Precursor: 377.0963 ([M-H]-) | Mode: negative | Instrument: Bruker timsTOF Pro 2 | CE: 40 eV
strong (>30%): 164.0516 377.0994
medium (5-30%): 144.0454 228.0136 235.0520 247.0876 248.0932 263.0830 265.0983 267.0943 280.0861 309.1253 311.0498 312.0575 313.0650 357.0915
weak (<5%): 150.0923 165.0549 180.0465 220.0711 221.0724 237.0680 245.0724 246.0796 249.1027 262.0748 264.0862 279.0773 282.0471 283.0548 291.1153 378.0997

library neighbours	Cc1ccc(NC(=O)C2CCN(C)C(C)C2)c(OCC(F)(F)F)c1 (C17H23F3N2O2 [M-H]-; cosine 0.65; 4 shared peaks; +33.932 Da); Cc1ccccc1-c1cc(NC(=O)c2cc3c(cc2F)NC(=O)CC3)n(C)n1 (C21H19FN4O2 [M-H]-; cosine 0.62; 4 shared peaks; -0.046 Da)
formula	C18H19FN2O4S
fragments	357.0915 C18H17N2O4S-, 312.0575 C16H12N2O3S-, 228.0136 C9H7FNO3S-, 164.0516 C9H7FNO-, 144.0454 C9H6NO-
smiles	CCOCc1ccccc1NS(=O)(=O)c1cc2c(cc1F)NC(=O)CC2
